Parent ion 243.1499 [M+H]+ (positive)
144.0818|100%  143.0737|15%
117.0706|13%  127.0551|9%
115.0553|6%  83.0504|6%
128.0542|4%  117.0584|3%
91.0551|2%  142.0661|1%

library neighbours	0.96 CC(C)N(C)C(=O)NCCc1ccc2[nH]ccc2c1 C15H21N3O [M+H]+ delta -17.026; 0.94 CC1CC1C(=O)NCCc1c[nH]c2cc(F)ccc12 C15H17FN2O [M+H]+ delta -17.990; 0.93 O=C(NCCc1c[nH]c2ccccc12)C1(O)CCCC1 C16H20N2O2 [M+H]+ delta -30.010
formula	C15H18N2O
fragments	144.0818 C10H10N+, 143.0737 C10H9N+, 127.0551 C10H7+, 115.0553 C9H7+, 83.0504 C5H7O+
smiles	CC1CC1C(=O)NCCc1c[nH]c2ccccc12
instrument	Bruker timsTOF Pro 2
collision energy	40 eV
ccs	154.5
